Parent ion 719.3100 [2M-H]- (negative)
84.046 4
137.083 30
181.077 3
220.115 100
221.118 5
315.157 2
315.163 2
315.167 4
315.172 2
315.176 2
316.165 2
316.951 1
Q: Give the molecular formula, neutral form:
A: C18H21FN4O3
Q: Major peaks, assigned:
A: 220.115 C13H15FNO-, 137.083 C6H9N4-, 84.046 C4H6NO-
Q: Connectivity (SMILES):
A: C(C(=O)N1Cc2nnc(C)n2CC1C(=O)O)C(C)Cc1cccc(F)c1
Q: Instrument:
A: Bruker timsTOF Pro 2
Q: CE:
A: 60 eV
Q: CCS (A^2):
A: 260.3
